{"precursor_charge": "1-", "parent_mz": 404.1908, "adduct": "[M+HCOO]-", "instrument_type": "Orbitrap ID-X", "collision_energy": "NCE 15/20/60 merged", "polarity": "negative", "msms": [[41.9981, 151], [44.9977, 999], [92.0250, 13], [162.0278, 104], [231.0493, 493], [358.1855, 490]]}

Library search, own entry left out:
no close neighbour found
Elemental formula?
C16H24F3N5O
Determine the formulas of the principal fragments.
358.1855 C16H23F3N5O-; 162.0278 C5H3F3N3-; 41.9981 CNO-
Connectivity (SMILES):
CC1(C)CCCN(C(=O)NCCNc2nccc(C(F)(F)F)n2)CC1
